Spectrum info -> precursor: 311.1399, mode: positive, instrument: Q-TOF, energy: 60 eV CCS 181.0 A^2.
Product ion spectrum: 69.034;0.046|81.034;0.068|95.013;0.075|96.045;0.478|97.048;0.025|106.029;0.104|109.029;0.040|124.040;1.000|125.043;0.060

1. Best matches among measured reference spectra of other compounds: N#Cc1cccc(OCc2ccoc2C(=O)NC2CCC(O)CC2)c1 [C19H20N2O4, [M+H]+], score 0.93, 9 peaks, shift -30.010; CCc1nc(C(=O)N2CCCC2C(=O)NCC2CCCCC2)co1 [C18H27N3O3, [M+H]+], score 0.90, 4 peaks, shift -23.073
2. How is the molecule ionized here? [M+H]+
3. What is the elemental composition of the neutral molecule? C18H18N2O3
4. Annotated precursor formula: C18H19N2O3+
5. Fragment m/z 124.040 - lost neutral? C12H13NO
6. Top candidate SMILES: N#Cc1cccc(OCc2ccoc2C(=O)NC2CCCC2)c1
